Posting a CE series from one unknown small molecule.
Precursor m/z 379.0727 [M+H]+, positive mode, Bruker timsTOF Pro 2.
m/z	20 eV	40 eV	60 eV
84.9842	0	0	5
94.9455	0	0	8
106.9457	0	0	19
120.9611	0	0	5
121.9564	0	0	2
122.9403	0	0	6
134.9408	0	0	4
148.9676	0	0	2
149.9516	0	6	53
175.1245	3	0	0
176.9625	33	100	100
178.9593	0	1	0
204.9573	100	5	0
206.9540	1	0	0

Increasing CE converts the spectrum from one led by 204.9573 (C6H3Cl2N2O2+) to one led by 176.9625 (C5H3Cl2N2O+).
{"fragments": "204.9573 C6H3Cl2N2O2+, 176.9625 C5H3Cl2N2O+", "formula": "C17H16Cl2N4O2", "smiles": "Cc1cc(C)cc(N(CCC#N)C(=O)Cn2ncc(Cl)c(Cl)c2=O)c1"}
